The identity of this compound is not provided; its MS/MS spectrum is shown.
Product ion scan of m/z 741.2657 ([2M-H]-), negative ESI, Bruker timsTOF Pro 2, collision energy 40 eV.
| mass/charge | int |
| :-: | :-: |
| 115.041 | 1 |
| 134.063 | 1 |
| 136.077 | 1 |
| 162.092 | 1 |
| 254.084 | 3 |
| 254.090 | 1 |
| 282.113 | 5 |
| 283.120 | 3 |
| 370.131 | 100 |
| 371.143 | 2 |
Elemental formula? C20H21NO6. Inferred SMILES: CCOc1ccccc1Oc1ccccc1C(=O)N1CCOC(C(=O)O)C1.
